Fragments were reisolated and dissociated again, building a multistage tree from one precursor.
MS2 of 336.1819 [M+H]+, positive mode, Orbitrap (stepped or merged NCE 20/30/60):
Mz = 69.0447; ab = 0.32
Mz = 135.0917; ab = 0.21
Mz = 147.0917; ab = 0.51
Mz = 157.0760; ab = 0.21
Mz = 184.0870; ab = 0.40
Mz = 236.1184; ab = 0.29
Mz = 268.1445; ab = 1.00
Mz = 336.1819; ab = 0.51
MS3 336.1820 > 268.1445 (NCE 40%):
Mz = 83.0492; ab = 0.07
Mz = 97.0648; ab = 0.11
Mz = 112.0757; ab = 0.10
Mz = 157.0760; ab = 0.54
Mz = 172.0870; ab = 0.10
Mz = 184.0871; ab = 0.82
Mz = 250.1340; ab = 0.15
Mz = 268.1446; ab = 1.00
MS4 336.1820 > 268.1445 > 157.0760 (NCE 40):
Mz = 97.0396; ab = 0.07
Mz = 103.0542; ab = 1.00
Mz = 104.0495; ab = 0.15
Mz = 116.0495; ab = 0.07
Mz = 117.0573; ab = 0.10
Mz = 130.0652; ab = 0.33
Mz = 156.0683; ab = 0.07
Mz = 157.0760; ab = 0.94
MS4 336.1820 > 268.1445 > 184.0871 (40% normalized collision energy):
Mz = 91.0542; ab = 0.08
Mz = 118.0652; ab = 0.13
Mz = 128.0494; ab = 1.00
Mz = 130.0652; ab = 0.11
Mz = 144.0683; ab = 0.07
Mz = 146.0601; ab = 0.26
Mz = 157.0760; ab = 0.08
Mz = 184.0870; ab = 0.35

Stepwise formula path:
C19H22N5O+ -(C3H4N2)-> C16H18N3O+ -(C6H9NO)-> C10H9N2+
C19H22N5O+ -(C3H4N2)-> C16H18N3O+ -(C5H8O)-> C11H10N3+
1. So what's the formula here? C19H21N5O
2. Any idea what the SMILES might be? OC(c1ncc[nH]1)C1CCN(c2cnc(-c3ccccc3)cn2)CC1
